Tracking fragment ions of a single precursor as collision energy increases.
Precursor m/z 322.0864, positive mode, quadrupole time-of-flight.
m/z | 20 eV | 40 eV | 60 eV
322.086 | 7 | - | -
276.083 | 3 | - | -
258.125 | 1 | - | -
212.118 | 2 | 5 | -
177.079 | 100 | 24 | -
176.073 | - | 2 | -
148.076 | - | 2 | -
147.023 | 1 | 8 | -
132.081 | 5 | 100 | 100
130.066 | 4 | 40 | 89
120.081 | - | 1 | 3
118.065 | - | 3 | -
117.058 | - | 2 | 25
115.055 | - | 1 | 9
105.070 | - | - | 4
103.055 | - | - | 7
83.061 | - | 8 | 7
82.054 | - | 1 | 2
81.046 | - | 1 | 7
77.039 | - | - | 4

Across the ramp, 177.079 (C10H11NO2+) is the base peak at the low end and 132.081 (C9H10N+) at the high end.
Adduct	[M+H]+
Fragments	177.079 C10H11NO2+, 132.081 C9H10N+, 130.066 C9H8N+, 117.058 C8H7N+
Formula	C14H15N3O4S
Smiles	Cn1nccc1S(=O)(=O)N1CCC(C(=O)O)c2ccccc21
